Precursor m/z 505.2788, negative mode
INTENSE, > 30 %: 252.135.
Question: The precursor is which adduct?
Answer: [2M-H]-
Question: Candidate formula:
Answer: C12H19N3O3
Question: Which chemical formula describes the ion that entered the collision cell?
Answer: C24H37N6O6-
Question: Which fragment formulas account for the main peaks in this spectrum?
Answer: 252.135 C12H18N3O3-
Question: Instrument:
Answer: Bruker timsTOF Pro 2
Question: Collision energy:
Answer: 20 eV
Question: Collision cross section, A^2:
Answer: 258.4
